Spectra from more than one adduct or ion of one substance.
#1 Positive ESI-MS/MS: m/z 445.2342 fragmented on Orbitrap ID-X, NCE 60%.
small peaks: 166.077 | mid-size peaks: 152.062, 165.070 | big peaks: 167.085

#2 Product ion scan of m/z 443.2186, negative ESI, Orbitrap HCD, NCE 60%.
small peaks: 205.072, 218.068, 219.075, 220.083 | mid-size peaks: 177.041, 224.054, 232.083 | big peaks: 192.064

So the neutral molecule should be 444.2269 from 445.2342 as [M+H]+, 444.2259 from 443.2186 as [M-H]-.
Formula: C25H28N6O2
Fragments: from the [M+H]+ precursor, 167.085 C13H11+, 166.077 C13H10+, 165.070 C13H9+
Smiles: Cn1c(=O)c2[nH]c(CN3CCN(C(c4ccccc4)c4ccccc4)CC3)nc2n(C)c1=O
